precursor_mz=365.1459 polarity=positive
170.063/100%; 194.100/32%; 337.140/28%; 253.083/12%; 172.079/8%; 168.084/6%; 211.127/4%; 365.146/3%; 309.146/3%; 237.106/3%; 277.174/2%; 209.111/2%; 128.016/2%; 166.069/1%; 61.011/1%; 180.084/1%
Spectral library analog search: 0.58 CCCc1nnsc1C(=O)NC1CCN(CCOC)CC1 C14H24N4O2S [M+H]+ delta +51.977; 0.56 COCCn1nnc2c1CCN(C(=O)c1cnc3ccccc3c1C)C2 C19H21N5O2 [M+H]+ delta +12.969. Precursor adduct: [M+H]+. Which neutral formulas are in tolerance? C14H28ClF2O4P (+1.2 ppm), C17H24N4OS2 (-1.5 ppm), C11H27Cl2FN6S (+2.0 ppm), C13H24ClF3N2O4 (+2.6 ppm), C10H21FN10S2 (+2.8 ppm); 50 CHNOPSFCl formulas within 5 ppm. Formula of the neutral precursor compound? C17H24N4OS2. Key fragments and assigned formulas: 237.106 C12H17N2OS+, 211.127 C11H19N2S+, 194.100 C11H16NS+, 168.084 C9H14NS+. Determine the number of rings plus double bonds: 8. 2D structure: C(C)Cc1nnsc1C(=O)NCCN1CCC(c2cccs2)CC1. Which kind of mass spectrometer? Orbitrap ID-X. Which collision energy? 20% (normalized).
